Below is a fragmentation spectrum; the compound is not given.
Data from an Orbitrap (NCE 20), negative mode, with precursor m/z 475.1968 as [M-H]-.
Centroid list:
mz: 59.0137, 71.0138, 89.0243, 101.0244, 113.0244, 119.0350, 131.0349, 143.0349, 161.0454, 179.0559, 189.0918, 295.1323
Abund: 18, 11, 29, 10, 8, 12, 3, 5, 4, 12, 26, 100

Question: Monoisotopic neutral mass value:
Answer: 476.2046
Question: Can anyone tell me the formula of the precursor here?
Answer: C25H31O9-
Question: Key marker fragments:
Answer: 113.0244 = hexuronic-acid or hexose ring fragment; 59.0137 = acetate or sugar cross-ring ion
Question: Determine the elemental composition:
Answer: C25H32O9
Question: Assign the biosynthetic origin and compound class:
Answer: Shikimates and Phenylpropanoids / Diarylheptanoids / Linear diarylheptanoids
Question: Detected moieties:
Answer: ketone; phenol; alcohol; glycoside; benzene ring
Question: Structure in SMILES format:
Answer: O=C(CCc1ccc(O)cc1)CC(CCc1ccc(O)cc1)OC1OC(CO)C(O)C(O)C1O
Question: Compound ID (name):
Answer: 1,7-bis(4-hydroxyphenyl)-5-[(2R,3R,4S,5S,6R)-3,4,5-trihydroxy-6-(hydroxymethyl)oxan-2-yl]oxyheptan-3-one
Question: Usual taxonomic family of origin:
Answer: Betulaceae
